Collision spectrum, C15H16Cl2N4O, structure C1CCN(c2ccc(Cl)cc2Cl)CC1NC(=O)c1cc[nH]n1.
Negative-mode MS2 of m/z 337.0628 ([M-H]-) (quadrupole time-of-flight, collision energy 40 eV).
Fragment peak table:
159.9725:100[C6H4Cl2N-] 67.0311:28[C3H3N2-] 92.0258:11[C4H2N3-] 110.0375:6 123.9970:6[C6H3ClN-] 337.0648:4[C15H15Cl2N4O-] 176.0800:3
Ion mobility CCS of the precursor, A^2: 183.2
